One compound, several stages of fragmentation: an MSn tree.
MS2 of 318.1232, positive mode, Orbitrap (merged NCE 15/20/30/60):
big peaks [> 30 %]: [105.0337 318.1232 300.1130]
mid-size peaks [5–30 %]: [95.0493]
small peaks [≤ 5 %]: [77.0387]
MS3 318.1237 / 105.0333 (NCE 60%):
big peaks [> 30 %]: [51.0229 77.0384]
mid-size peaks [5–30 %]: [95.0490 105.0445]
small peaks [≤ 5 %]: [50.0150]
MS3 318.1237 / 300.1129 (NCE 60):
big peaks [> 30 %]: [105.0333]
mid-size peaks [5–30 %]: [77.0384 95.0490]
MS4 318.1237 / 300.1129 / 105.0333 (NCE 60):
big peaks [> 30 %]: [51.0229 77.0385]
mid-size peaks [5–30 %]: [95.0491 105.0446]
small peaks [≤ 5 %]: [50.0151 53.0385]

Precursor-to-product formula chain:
C19H16N3O2+, minus C12H11N3O gives C7H5O+
C19H16N3O2+, minus H2O gives C19H14N3O+, minus C12H9N3 gives C7H5O+
State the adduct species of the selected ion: [M+H]+
Which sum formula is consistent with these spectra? C19H15N3O2
Compound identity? N-(6-benzamidopyridin-2-yl)benzamide
Q: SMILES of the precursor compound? O=C(Nc1cccc(NC(=O)c2ccccc2)n1)c1ccccc1
